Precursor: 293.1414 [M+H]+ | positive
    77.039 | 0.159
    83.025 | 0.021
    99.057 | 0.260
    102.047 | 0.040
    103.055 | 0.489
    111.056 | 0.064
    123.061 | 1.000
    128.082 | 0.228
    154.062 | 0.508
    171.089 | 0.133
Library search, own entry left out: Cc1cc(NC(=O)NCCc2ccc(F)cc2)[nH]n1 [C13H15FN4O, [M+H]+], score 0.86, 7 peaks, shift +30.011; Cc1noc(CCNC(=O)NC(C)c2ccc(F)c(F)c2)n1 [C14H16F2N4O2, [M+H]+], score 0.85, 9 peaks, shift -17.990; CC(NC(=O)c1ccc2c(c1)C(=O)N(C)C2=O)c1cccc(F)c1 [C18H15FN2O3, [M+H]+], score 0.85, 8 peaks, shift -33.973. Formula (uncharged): C14H17FN4O2. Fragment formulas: 154.062 C6H8N3O2+; 123.061 C8H8F+; 99.057 C4H7N2O+. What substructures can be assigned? urea; benzene ring; aryl fluoride. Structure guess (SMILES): Cc1noc(CCNC(=O)NC(C)c2ccc(F)cc2)n1. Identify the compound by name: 1-[1-(4-fluorophenyl)ethyl]-3-[2-(3-methyl-1,2,4-oxadiazol-5-yl)ethyl]urea. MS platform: Bruker timsTOF Pro 2. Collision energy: stepped 20/40/60 eV. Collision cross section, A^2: 245.2.
